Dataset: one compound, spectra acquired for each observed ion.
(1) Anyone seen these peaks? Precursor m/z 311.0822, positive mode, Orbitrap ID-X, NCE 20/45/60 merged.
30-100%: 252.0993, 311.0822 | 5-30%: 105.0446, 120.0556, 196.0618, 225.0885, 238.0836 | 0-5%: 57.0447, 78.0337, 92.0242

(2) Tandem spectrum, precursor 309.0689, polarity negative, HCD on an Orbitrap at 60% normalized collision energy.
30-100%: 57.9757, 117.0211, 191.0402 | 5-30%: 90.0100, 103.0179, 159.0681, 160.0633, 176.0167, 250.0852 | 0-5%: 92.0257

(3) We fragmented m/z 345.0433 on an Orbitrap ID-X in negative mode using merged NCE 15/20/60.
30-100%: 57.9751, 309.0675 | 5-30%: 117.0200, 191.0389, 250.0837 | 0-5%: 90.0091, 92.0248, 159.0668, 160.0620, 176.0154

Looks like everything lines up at 310.0749 from 311.0822 as [M+H]+; 310.0762 from 309.0689 as [M-H]-; 310.0739 from 345.0433 as [M+Cl]- neutral.
formula	C13H10N8S
fragments	from the [M-H]- precursor, 191.0402 C8H7N4S-, 176.0167 C7H4N4S-, 159.0681 C8H7N4-, 117.0211 C5HN4-, 90.0100 C4N3-
smiles	Cn1c(Sc2ncc(C#N)c(N)n2)nnc1-c1ccncc1
